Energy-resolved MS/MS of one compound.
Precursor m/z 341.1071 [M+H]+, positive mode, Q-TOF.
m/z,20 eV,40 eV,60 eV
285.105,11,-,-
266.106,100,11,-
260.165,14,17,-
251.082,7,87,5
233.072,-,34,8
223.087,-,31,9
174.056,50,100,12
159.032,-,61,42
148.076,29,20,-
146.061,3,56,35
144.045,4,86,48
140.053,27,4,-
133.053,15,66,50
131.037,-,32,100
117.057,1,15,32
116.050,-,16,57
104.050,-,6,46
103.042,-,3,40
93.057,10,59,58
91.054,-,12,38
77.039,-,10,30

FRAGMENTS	140.053 C7H10NS+; 104.050 C7H6N+; 103.042 C7H5N+; 93.057 C6H7N+; 91.054 C7H7+; 77.039 C6H5+
FORMULA	C17H16N4O2S
SMILES	COc1ccc(-n2cc(C(=O)Nc3cccc(SC)c3)nn2)cc1
